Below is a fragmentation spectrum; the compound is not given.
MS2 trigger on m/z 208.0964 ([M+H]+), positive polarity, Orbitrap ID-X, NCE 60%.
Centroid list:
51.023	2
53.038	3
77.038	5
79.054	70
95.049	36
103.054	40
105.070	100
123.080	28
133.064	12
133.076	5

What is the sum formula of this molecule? C11H13NO3. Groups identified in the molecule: carboxylic acid, amide, benzene ring. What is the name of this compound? 3,5-dimethylbenzoic acid glycine. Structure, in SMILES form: Cc1cc(C)cc(C(=O)NCC(=O)O)c1.
